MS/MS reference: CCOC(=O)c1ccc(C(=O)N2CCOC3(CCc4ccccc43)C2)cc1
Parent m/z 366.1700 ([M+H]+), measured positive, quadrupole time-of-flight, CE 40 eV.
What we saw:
(103.0185 2)(C7H3O+) (121.0291 9)(C7H5O2+) (127.0551 3)(C10H7+) (128.0629 10)(C10H8+) (129.0706 34)(C10H9+) (149.0243 74)(C8H5O3+) (177.0551 100)(C10H9O3+) (193.0503 6) (221.0820 9)(C12H13O4+)
CCS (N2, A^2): 192.7
